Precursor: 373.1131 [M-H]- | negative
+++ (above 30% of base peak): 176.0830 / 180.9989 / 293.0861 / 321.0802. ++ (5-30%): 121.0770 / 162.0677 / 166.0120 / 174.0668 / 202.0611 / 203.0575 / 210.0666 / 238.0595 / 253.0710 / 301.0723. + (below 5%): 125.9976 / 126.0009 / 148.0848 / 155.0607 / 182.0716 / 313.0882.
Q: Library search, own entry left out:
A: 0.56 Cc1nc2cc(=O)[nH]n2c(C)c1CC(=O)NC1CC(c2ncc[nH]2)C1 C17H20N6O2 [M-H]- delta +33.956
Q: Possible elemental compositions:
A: C15H17F3N4O4 (+0.5 ppm), C15H21Cl2FN6 (+4.0 ppm), C16H18F4N4S (+4.1 ppm), C13H22F4N4S2 (-4.9 ppm), C10H20F2N6O5S (+5.3 ppm); 117 CHNOPSFCl formulas within 10 ppm
Q: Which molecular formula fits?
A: C15H17F3N4O4
Q: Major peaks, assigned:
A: 321.0802 C14H11F2N4O3-, 293.0861 C13H11F2N4O2-, 176.0830 C9H10N3O-, 166.0120 C5H3F3NO2-, 162.0677 C8H8N3O-
Q: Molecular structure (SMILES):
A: FC(F)(F)CC(NC(=O)Cc1c(C)nc2cc(=O)[nH]n2c1C)C(=O)OC
Q: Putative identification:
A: methyl 2-(2-{5,7-dimethyl-2-oxo-1H,2H-pyrazolo[1,5-a]pyrimidin-6-yl}acetamido)-4,4,4-trifluorobutanoate
Q: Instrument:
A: Bruker timsTOF Pro 2
Q: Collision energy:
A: 40 eV
Q: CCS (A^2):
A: 180.7
